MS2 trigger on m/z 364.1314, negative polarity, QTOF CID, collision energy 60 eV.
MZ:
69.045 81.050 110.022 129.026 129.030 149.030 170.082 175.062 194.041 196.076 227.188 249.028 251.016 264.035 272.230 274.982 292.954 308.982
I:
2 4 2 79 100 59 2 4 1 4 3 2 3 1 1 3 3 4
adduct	[M-H]-
formula	C15H22F3N3O2S
smiles	CC1(C)C2CCC1(C)C(NS(=O)(=O)c1cnn(CC(F)(F)F)c1)C2
